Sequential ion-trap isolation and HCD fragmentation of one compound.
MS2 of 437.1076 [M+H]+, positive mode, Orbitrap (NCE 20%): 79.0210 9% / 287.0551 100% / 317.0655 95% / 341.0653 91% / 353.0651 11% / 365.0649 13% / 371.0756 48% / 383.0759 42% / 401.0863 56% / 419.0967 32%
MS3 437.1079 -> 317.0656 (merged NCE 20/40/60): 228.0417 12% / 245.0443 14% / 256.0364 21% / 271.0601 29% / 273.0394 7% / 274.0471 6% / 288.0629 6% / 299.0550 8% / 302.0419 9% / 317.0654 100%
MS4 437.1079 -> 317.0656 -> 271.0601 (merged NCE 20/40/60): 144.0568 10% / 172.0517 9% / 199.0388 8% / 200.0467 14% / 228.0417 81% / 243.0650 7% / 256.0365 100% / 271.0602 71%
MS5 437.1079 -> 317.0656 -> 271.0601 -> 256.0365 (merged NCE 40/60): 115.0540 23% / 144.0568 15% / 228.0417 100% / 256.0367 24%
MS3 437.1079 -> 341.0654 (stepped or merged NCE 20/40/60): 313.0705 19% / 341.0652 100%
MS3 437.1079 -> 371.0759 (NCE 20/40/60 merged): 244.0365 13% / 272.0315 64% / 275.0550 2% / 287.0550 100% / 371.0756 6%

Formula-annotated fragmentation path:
C20H21O11+ -(C4H8O4)-> C16H13O7+ -(CH2O2)-> C15H11O5+ -(CH3)-> C14H8O5+
C20H21O11+ -(C2H8O4)-> C18H13O7+
C20H21O11+ -(CH6O3)-> C19H15O8+
1. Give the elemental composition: C20H20O11
2. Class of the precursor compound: Organoheterocyclic compounds > Benzopyrans
3. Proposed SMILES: COc1cc2c(=O)c3c(O)c(C4OC(CO)C(O)C(O)C4O)c(O)cc3oc2cc1O
4. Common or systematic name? 7-O-Methylmangiferin
